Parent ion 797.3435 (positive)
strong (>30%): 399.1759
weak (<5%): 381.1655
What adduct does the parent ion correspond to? [2M+H]+. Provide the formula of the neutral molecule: C17H21F3N6O2. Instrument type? Bruker timsTOF Pro 2. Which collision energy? 40 eV. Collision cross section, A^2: 261.2.
